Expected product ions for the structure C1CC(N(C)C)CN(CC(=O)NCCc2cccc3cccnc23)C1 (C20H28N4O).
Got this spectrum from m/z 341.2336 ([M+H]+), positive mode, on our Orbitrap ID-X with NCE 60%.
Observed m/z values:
(69.070 3) C5H9+;(84.081 2) C5H10N+;(96.081 25) C6H10N+;(114.091 7) C6H12NO+;(124.076 8) C7H10NO+;(156.081 100) C11H10N+;(195.092 2) C13H11N2+
